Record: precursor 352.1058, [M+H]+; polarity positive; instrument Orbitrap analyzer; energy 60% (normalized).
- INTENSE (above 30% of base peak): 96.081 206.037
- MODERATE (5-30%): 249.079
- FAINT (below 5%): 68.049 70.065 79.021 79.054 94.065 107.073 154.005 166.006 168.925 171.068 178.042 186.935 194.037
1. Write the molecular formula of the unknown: C16H18ClN3O4
2. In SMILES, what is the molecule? C(C(=O)NCC(=O)O)N1CCC(c2nc3cc(Cl)ccc3o2)CC1
